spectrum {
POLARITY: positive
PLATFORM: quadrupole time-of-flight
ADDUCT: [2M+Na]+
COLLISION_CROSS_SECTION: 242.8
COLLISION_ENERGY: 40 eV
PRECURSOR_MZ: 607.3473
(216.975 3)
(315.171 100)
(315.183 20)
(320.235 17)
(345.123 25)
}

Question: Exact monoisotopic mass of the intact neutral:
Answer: 292.1787
Question: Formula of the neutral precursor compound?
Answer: C16H24N2O3
